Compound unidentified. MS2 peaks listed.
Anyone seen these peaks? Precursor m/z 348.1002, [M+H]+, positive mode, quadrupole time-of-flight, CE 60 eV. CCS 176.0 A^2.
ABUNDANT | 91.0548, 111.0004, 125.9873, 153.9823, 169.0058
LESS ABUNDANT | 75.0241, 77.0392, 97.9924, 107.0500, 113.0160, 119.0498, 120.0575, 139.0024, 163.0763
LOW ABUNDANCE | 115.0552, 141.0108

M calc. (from [M+H]+): 348.1002 - 1.0073 = 347.0929 Da
Accurate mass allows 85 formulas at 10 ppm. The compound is C18H18ClNO4 (+1.4 ppm, 10 rings plus double bonds).
Interpreting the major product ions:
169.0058 C8H6ClO2+, loss of C10H13NO2
163.0763 C10H11O2+, loss of C8H8ClNO2
153.9823 C7H3ClO2+, loss of C11H16NO2
125.9873 C6H3ClO+, loss of C12H16NO3
119.0498 C8H7O+, loss of C10H12ClNO3
111.0004 C6H4Cl+, loss of C12H15NO4
107.0500 C7H7O+, loss of C11H12ClNO3; hydroxybenzyl
91.0548 C7H7+, loss of C11H12ClNO4; benzyl/tropylium
77.0392 C6H5+, loss of C12H14ClNO4; phenyl
These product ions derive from COc1ccc(Cl)cc1C(=O)NCCc1ccc2c(c1)OCCO2, molecular formula C18H18ClNO4.
